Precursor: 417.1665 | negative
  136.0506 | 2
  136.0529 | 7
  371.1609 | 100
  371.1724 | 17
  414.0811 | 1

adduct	[M+HCOO]-
formula	C20H24N2O5
fragments	371.1609 C20H23N2O5-, 136.0529 C8H8O2-
name	2-(3,4-dimethoxyphenyl)-N-[1-(furan-3-carbonyl)piperidin-4-yl]acetamide
smiles	C(=O)(Cc1ccc(OC)c(OC)c1)NC1CCN(C(=O)c2ccoc2)CC1
instrument	Bruker timsTOF Pro 2
collision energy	20 eV
ccs	201.1
